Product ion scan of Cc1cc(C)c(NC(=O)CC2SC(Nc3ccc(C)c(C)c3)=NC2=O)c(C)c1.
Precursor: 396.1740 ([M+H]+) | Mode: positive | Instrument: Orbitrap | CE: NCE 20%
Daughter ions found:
181.079/100,
216.102/17,
233.074/3,
261.069/81,
396.173/21
